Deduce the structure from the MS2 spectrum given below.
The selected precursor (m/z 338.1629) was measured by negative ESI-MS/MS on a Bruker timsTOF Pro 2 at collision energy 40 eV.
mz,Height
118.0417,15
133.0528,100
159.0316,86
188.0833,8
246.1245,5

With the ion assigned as [M-H]-, the free molecule has mass 338.1629 + 1.0073 = 339.1702.
Mass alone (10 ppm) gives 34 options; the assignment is C18H21N5O2, error +1.9 ppm, RDBE 11.
Fragment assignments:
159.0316 C7H3N4O-, loss of C11H17NO
133.0528 C6H5N4-, loss of C12H15NO2
118.0417 C6H4N3-, loss of C12H16N2O2
Annotated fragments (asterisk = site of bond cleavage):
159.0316 *C(=O)Nc1nnc2ccccn12
133.0528 *Nc1nnc2ccccn12
118.0417 *c1nnc2ccccn12
The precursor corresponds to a C18H21N5O2 species with structure CC(C)(O)CN(Cc1ccccc1)C(=O)Nc1nnc2ccccn12.
